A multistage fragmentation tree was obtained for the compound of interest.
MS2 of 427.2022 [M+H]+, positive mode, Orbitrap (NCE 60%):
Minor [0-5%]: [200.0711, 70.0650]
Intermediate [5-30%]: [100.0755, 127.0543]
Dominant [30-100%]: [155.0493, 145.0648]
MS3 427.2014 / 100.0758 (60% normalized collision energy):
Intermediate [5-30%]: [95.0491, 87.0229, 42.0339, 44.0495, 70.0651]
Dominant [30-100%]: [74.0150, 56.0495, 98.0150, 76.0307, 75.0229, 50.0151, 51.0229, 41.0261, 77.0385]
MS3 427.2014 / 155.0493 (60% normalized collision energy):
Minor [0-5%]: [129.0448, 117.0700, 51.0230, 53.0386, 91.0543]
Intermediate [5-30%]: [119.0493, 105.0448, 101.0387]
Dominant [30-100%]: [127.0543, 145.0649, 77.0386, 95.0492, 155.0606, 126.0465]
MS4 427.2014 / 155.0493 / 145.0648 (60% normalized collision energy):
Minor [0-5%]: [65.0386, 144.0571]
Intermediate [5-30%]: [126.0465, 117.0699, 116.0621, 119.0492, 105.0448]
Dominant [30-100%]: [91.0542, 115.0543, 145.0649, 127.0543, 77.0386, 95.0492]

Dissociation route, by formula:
C27H27N2O3+, minus C22H17NO2 gives C5H10NO+
C27H27N2O3+, minus C16H20N2O2 gives C11H7O+
- Formula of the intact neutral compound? C27H26N2O3
- How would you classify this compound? Naphthoylindoles
- Suggested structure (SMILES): c1cccc2cccc(C(=O)c3c(C)n4c5c(cccc35)OCC4CN3CCOCC3)c12
